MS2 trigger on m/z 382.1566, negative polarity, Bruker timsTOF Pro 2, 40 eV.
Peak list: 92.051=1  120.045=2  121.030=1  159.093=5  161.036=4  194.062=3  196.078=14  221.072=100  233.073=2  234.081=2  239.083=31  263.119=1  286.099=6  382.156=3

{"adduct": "[M-H]-", "formula": "C24H21N3O2", "smiles": "O=C(Nc1ccccc1C(=O)NCCc1c[nH]c2ccccc12)c1ccccc1"}
